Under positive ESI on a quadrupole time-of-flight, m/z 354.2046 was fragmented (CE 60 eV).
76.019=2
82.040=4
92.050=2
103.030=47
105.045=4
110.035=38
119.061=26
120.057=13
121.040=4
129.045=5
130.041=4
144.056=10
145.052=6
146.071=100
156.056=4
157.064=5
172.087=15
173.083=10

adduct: [M+H]+
formula: C18H23N7O
groups: nitrile, urea, pyridine, piperazine, pyrazole
smiles: CC(C)Cn1cc(NC(=O)N2CCN(c3ccc(C#N)cn3)CC2)cn1
name: 4-(5-cyanopyridin-2-yl)-N-[1-(2-methylpropyl)-1H-pyrazol-4-yl]piperazine-1-carboxamide
